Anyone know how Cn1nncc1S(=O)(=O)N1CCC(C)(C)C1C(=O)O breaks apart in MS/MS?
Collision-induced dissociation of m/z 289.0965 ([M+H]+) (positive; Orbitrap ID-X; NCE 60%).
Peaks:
dominant, over 30%: 54.0336 [C3H4N+], 83.0474 [C3H5N3+], 84.0552 [C3H6N3+], 98.0960 [C6H12N+]
intermediate, 5 to 30%: 42.0337 [C2H4N+], 43.0289, 55.0540 [C4H7+], 82.0396 [C3H4N3+], 83.0726 [C5H9N+], 96.0804 [C6H10N+], 99.0423, 163.0282 [C3H7N4O2S+], 175.0282 [C4H7N4O2S+]
minor, up to 5%: 43.0177 [C2H3O+], 69.0695 [C5H9+], 148.0171 [C3H6N3O2S+]
